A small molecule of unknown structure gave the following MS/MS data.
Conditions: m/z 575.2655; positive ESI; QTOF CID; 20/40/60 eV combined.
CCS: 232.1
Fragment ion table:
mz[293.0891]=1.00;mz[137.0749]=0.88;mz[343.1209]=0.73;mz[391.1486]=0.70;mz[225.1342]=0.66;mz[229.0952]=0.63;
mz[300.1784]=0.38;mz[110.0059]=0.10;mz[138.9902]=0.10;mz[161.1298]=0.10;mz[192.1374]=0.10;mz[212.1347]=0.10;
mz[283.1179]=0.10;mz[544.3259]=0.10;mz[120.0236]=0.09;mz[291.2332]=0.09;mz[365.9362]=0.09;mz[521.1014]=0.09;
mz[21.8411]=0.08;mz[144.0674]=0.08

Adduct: [2M+Na]+
Formula: C14H17FN4O
Smiles: Fc1ccc(C(C)n2cc(CNC(C)=O)nn2)c(C)c1
